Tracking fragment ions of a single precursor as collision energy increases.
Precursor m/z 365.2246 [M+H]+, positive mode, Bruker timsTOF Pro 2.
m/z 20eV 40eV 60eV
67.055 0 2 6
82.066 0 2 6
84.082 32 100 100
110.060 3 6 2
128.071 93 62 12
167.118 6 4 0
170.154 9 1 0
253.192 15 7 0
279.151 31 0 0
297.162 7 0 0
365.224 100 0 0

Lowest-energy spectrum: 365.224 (C20H30FN2O3+) on top. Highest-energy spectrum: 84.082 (C5H10N+) on top.
- Suggest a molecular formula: C20H29FN2O3
- Can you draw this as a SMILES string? C1CN(C(=O)NCC(C)Oc2ccc(F)cc2)CCC1OC1CCCC1
- Identify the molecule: 4-(cyclopentyloxy)-N-[2-(4-fluorophenoxy)propyl]piperidine-1-carboxamide
